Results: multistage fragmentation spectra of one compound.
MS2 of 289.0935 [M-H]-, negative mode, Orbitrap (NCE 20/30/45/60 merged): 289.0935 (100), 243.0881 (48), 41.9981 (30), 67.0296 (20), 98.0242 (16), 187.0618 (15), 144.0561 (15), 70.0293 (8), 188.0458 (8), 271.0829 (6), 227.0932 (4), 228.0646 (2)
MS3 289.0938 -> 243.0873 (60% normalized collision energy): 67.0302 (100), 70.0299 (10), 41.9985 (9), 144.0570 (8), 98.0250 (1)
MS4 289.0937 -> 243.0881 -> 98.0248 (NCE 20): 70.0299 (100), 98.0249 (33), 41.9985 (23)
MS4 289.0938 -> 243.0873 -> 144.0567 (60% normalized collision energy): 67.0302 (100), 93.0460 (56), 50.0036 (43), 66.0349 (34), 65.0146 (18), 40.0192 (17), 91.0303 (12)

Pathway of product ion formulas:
C13H13N4O4- -(CH2O2)-> C12H11N4O2- -(C8H7N3)-> C4H4NO2-
C13H13N4O4- -(CH2O2)-> C12H11N4O2- -(C4H5NO2)-> C8H6N3-
FORMULA: C13H14N4O4
SMILES: CC(O)(CNC(=O)c1ccc(-n2ccnc2)nc1)C(=O)O
